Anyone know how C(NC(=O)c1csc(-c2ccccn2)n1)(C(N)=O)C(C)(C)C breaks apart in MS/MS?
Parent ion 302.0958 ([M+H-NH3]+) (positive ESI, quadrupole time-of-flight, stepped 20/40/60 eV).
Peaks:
78.0339:11 117.0449:3 122.0059:8 134.0064:4 161.0180:52 189.0130:100 206.0396:25 274.1010:36
